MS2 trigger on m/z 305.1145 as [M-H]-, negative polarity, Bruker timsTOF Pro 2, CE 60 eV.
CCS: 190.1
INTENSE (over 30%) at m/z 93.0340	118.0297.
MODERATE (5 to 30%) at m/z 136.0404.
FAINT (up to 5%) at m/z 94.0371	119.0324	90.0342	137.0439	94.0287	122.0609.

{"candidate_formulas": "C15H18N2O5 (+0.7 ppm), C8H15F5N6O (-3.2 ppm), C10H19ClN6O3 (+3.5 ppm), C13H23O6P (-4.7 ppm), C14H23ClO5 (-5.3 ppm); 39 CHNOPSFCl formulas within 10 ppm", "formula": "C15H18N2O5", "precursor_ion": "C15H17N2O5-", "fragments": "136.0404 C7H6NO2-, 118.0297 C7H4NO-, 93.0340 C6H5O-, 90.0342 C6H4N-", "smiles": "NC(=O)c1ccc(OCCC(=O)N2CCCC2C(=O)O)cc1"}
